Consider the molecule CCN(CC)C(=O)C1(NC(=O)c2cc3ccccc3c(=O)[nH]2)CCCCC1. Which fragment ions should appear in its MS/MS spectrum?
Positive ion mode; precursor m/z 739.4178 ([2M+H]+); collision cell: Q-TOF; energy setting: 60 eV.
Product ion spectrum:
large at m/z 269.1290 [C16H17N2O2+].
medium at m/z 74.0963 [C4H12N+],172.0400 [C10H6NO2+].
small at m/z 252.1042 [C16H14NO2+].
